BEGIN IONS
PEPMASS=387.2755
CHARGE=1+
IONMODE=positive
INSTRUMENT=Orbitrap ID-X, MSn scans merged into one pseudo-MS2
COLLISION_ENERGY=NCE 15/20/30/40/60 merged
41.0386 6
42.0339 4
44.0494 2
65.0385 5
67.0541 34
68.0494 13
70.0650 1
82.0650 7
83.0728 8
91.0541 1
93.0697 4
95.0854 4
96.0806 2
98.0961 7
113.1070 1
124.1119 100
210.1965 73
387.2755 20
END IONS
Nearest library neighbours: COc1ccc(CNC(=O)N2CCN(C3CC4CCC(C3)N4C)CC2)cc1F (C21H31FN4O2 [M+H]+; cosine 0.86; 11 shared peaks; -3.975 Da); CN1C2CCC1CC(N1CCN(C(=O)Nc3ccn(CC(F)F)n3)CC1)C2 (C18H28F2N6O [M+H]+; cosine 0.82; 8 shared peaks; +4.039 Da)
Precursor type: [M+H]+
Neutral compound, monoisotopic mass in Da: 386.2682
Which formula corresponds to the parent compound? C22H34N4O2
Determine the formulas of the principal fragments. 210.1965 C12H24N3+, 124.1119 C8H14N+, 98.0961 C6H12N+, 83.0728 C5H9N+, 82.0650 C5H8N+, 68.0494 C4H6N+, 67.0541 C5H7+, 41.0386 C3H5+
From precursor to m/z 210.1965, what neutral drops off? C10H11NO2
Ring/double-bond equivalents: 8
Suggested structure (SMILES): COc1cccc(CCNC(=O)N2CCN(C3CC4CCC(C3)N4C)CC2)c1
Title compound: N-[2-(3-methoxyphenyl)ethyl]-4-{8-methyl-8-azabicyclo[3.2.1]octan-3-yl}piperazine-1-carboxamide
